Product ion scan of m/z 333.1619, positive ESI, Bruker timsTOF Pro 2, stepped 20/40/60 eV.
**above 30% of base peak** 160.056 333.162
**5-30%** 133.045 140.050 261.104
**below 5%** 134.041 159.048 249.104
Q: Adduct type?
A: [M+H]+
Q: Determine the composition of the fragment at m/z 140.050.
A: C10H6N+
Q: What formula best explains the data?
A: C18H21FN2O3
Q: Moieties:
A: ester; methoxy; tertiary amine; benzene ring; pyridine; aryl fluoride
Q: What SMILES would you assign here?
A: COC(=O)CN(Cc1cc(F)cc2cccnc12)C1CCOCC1
